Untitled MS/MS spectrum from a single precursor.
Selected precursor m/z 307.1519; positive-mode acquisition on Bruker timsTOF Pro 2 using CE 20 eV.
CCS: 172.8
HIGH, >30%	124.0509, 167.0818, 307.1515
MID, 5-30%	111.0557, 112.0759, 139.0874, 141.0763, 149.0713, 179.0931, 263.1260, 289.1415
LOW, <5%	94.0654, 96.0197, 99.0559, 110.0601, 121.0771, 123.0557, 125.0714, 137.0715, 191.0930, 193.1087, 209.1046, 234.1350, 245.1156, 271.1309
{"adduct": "[M+H]+", "formula": "C13H18N6O3", "smiles": "CCn1ncc(C(=O)NC2COCC2Oc2cnn(C)c2)n1", "name": "2-ethyl-N-[(3S,4S)-4-[(1-methyl-1H-pyrazol-4-yl)oxy]oxolan-3-yl]-2H-1,2,3-triazole-4-carboxamide"}
